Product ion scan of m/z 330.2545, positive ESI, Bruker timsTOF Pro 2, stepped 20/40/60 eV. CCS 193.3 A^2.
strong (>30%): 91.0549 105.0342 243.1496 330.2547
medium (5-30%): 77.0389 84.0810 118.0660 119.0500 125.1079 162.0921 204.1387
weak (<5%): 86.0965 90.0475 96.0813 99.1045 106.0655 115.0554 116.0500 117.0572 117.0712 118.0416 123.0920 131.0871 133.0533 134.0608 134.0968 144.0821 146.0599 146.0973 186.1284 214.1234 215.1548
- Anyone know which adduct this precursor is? [M+H]+
- From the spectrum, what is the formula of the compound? C20H31N3O
- Predicted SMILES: CCCN(CC)Cc1ccc(C(=O)N2CCCC3CNCC32)cc1
- Annotated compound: ({4-[(4aS,7aS)-octahydro-1H-pyrrolo[3,4-b]pyridine-1-carbonyl]phenyl}methyl)(ethyl)propylamine
